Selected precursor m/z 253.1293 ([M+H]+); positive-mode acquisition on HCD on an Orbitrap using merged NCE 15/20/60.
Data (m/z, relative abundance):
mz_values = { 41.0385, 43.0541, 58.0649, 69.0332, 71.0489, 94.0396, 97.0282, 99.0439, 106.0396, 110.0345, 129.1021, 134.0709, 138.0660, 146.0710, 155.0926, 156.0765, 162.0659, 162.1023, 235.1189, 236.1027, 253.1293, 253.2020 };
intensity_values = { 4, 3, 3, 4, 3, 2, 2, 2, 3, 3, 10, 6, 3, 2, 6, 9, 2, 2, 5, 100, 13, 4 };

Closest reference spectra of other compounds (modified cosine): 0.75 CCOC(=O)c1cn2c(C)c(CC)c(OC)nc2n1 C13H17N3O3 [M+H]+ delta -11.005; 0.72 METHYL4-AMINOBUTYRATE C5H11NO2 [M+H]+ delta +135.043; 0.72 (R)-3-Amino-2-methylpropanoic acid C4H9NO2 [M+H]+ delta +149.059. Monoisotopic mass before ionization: 252.1222. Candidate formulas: C9H18F2N4S (0.0 ppm), C11H16N4O3 (-0.9 ppm), C10H20O7 (+4.4 ppm); 5 CHNOPSFCl formulas within 5 ppm. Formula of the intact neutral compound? C11H16N4O3. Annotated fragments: 236.1027 C11H14N3O3+; 235.1189 C11H15N4O2+; 155.0926 C6H11N4O+; 134.0709 C7H8N3+; 41.0385 C3H5+. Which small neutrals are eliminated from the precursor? H3N (ammonia) to 236.1027; H2O (water) to 235.1189. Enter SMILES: CCn1cc(NC(=O)C2CCOC2)c(C(N)=O)n1.
